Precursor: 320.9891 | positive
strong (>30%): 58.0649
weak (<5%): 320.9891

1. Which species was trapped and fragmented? [M+H]+
2. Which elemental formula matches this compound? C10H10FIN2O
3. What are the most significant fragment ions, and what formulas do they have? 58.0649 C3H8N+
4. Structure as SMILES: O=C(Nc1ccc(I)cc1F)NC1CC1
5. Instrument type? Orbitrap ID-X
6. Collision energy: NCE 15%
